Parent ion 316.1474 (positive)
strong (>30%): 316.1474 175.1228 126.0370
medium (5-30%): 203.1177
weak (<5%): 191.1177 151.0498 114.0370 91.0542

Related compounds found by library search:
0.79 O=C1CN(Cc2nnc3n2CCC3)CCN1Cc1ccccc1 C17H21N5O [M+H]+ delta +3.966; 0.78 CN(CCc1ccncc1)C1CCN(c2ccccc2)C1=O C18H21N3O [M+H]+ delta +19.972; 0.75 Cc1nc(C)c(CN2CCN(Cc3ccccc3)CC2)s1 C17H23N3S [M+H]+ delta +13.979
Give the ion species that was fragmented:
[M+H]+
Possible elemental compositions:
C9H25N5O3S2 (+0.8 ppm), C17H21N3OS (-1.3 ppm), C19H22ClNO (+3.6 ppm), C18H22NO2P (+4.2 ppm), C14H22FN3O2S (-4.9 ppm); 16 CHNOPSFCl formulas within 5 ppm
Based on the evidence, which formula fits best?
C17H21N3OS
Contained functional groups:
lactam; tertiary amine; benzene ring; piperazine; thiazole
SMILES:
Cc1nc(C)c(CN2CCN(Cc3ccccc3)C(=O)C2)s1
Which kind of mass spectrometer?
Orbitrap ID-X
CE:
NCE 20
